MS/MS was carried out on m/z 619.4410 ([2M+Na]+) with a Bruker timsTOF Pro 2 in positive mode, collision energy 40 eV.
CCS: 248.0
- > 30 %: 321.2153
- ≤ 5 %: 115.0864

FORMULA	C16H30N2O3
RDBE	3
NAME	2-ethyl-2-methyl-N-[3-(oxan-2-yl)propyl]morpholine-4-carboxamide
SMILES	CCC1(C)CN(C(=O)NCCCC2CCCCO2)CCO1
